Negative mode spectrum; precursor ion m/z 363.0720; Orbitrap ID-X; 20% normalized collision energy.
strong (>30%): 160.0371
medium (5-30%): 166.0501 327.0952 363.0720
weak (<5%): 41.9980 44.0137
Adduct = [M+Cl]-
Formula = C15H15F3N2O3
Groups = alcohol; urea; benzene ring; furan; trifluoromethyl
Smiles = O=C(NCCC(O)c1ccco1)Nc1ccc(C(F)(F)F)cc1
